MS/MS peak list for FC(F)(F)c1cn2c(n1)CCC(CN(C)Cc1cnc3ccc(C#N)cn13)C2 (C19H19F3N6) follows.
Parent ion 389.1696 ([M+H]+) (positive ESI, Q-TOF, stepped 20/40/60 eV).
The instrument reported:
strong (>30%): 156.056 [C9H6N3+]
medium (5-30%): 103.029 369.164 [C19H19F2N6+] 389.170 [C19H20F3N6+]
weak (<5%): 144.056 [C8H6N3+] 349.157 [C19H18FN6+]
CCS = 180.2
